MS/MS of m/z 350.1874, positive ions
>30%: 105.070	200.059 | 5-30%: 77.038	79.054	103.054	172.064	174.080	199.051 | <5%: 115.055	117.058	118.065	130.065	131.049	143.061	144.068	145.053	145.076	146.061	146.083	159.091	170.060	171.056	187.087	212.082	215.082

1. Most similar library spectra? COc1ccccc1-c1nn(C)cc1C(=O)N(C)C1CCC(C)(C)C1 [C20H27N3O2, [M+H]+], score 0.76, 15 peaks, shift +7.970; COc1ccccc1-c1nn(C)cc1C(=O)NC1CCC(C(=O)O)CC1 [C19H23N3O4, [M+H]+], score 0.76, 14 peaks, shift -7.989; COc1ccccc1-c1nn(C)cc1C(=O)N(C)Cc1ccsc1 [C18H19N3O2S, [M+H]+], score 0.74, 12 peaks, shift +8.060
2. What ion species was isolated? [M+H]+
3. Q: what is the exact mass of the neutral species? 349.1790
4. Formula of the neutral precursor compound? C21H23N3O2
5. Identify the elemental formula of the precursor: C21H24N3O2+
6. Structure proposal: COc1ccccc1-c1nn(C)cc1C(=O)N(C)C(C)c1ccccc1
7. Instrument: Bruker timsTOF Pro 2
8. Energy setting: 60 eV
9. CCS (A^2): 185.2
